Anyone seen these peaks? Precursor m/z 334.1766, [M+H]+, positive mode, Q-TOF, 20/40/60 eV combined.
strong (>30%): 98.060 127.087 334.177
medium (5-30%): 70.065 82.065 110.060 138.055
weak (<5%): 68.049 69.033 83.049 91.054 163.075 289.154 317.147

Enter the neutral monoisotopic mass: 333.1689
How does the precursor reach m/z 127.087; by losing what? C11H13NO3
Neutral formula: C17H23N3O4
What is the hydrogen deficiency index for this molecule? 8
Structure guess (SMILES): NC(=O)C1CCN(CC(=O)NCCc2ccc3c(c2)OCCO3)C1
